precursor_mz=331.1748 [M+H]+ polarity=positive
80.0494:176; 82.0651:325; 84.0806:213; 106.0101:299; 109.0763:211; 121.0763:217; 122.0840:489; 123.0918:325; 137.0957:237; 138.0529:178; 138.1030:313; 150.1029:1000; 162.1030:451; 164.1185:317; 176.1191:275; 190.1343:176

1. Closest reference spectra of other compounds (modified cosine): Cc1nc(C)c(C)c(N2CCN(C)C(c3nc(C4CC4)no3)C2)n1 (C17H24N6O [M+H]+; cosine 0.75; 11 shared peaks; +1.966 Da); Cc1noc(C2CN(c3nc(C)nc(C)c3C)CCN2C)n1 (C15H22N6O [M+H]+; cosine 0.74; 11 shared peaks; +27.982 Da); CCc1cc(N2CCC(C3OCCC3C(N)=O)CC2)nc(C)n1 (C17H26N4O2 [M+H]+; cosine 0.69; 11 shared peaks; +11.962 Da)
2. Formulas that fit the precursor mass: C15H21F3N4O (+2.4 ppm), C18H20F2N4 (+5.8 ppm), C11H28FN4O2PS (+6.2 ppm), C14H25F3O5 (+6.4 ppm), C14H29ClF2N2S (-9.9 ppm); 41 CHNOPSFCl formulas within 10 ppm
3. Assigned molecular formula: C15H21F3N4O
4. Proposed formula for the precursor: C15H22F3N4O+
5. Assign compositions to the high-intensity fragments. 162.1030 C9H12N3+; 150.1029 C8H12N3+; 123.0918 C7H11N2+; 122.0840 C7H10N2+; 82.0651 C5H8N+
6. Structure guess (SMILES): Cc1nc(C)c(C)c(N2CCCC(C(=O)NCC(F)(F)F)C2)n1
7. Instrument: Bruker timsTOF Pro 2
8. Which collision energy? 60 eV
9. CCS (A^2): 168.7
